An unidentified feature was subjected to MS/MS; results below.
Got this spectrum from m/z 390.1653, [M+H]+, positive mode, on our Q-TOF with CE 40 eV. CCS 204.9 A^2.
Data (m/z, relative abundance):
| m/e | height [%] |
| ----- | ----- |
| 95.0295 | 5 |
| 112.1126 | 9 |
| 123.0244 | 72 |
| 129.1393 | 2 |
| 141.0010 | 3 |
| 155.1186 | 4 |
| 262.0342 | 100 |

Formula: C20H24FN3O2S
Smiles: Cc1cc(NC(=O)c2cccc(F)c2)sc1C(=O)NCCC1CCCNC1
